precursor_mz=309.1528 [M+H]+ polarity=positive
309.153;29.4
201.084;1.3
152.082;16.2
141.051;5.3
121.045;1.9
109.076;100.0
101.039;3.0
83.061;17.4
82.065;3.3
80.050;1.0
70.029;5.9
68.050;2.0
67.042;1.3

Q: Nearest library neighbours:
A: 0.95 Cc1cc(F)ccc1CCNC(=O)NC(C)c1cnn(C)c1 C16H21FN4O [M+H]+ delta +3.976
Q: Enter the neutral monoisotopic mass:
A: 308.1449
Q: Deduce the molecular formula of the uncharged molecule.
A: C15H18F2N4O
Q: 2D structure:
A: CC(NC(=O)NC(C)c1ccc(F)cc1F)c1cnn(C)c1
Q: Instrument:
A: Bruker timsTOF Pro 2
Q: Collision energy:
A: stepped 20/40/60 eV
Q: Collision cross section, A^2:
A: 173.6
